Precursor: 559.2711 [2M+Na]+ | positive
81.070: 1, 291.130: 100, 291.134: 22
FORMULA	C11H19F3N2O2
SMILES	C1C(NC(=O)NC(C(C)C)C(F)(F)F)CC1(C)O
INSTRUMENT	Bruker timsTOF Pro 2
COLLISION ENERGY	40 eV
CCS	222.9
